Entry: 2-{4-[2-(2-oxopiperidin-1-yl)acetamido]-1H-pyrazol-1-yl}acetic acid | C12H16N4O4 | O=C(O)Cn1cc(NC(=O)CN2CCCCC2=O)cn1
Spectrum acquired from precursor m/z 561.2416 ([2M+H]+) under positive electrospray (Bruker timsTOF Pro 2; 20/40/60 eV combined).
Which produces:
tall [>30%]: 112.076 [C6H10NO+], 140.071 [C7H10NO2+]
medium [5-30%]: 84.081 [C5H10N+]
CCS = 229.2
